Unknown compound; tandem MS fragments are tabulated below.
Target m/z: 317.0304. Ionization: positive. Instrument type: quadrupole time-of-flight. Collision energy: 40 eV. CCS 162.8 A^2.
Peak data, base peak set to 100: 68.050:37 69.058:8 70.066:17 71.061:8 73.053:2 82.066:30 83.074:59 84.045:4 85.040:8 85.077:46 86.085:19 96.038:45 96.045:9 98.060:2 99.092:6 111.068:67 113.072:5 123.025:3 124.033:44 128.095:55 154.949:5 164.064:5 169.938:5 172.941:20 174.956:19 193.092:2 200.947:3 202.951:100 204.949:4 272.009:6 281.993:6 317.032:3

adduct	[M+H]+
precursor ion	C12H15BrFN2O2+
formula	C12H14BrFN2O2
rdbe	6
smiles	NC1CCN(C(=O)COc2ccc(Br)cc2F)C1
